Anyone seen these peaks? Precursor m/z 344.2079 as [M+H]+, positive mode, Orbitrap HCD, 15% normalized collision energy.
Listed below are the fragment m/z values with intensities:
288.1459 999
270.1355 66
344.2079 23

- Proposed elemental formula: C18H25N5O2
- Top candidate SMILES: CC(C)(C)OC(=O)N1CCC(c2nnc3ccc(C4CC4)nn23)CC1
